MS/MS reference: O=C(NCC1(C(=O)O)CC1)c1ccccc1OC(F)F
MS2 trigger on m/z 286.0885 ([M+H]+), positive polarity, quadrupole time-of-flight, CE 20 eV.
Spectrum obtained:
+, below 5%:
101.040, 123.025, 148.040, 220.077, 286.089 [C13H14F2NO4+]
++, 5-30%:
99.045 [C5H7O2+], 248.073, 266.083 [C13H13FNO4+]
+++, above 30% of base peak:
171.026 [C8H5F2O2+], 268.079 [C13H12F2NO3+]
CCS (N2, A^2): 157.1
